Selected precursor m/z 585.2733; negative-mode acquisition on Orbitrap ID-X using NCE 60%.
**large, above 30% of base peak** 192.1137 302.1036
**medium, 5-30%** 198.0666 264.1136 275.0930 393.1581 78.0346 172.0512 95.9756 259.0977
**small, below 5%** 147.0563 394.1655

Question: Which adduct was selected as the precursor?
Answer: [M-H]-
Question: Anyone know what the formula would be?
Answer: C34H34N8O2
Question: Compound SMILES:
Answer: c1(C(=O)N(CCN(C)C)Cc2ccc(C(=O)Nc3ccc(C)c(Nc4nccc(-c5cccnc5)n4)c3)cc2)cccnc1
Question: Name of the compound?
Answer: PDGFRalpha kinase inhibitor 1
